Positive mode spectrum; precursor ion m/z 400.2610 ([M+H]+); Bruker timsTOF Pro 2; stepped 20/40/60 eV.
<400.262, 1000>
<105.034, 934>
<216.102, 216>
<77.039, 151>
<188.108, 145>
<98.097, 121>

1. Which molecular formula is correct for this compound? C23H33N3O3
2. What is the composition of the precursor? C23H34N3O3+
3. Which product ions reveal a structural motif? 105.034 = benzoyl, 77.039 = phenyl
4. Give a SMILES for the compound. c1ccccc1C(=O)N1CCCC(C(=O)N2CCC(CN3CCOCC3)CC2)C1
